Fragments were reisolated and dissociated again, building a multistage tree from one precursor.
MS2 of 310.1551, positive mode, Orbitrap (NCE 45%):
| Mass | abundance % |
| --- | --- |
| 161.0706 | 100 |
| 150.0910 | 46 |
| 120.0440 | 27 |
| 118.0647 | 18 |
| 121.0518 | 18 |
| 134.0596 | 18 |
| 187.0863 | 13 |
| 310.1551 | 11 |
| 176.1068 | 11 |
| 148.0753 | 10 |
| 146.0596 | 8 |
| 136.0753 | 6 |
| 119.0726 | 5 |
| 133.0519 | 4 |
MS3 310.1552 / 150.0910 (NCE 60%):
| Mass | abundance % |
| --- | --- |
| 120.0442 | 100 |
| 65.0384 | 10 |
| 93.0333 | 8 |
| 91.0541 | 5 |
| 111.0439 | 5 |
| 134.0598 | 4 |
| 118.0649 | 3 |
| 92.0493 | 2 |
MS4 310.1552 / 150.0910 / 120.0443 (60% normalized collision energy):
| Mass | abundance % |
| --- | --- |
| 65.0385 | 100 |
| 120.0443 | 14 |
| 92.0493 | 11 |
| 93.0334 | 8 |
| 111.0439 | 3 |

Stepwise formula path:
C18H20N3O2+, minus C9H8N2O gives C9H12NO+, minus C2H6 gives C7H6NO+
Adduct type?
[M+H]+
What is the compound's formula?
C18H19N3O2
Structure, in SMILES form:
N1(c2ccccc2OC)CCN(c2nc3ccccc3o2)CC1
